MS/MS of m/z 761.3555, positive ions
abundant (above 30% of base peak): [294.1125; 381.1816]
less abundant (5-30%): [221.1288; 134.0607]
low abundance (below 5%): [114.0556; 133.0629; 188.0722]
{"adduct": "[2M+H]+", "formula": "C22H24N2O4", "groups": "amide, benzene ring, morpholine", "smiles": "C1CN(C(=O)c2cccc(NC(=O)C3COc4ccccc4C3)c2C)CCO1", "instrument": "Bruker timsTOF Pro 2", "collision_energy": "60 eV", "ccs": "269.8"}
